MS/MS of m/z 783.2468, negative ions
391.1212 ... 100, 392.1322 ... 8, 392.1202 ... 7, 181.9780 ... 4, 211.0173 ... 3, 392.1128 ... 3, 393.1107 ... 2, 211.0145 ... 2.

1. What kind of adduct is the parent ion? [2M-H]-
2. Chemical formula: C16H20N6O4S
3. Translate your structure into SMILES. CCc1noc2ncc(S(=O)(=O)NC3CCCn4nc(COC)nc43)cc12
4. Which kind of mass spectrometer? Bruker timsTOF Pro 2
5. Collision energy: 40 eV
6. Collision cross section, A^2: 253.4
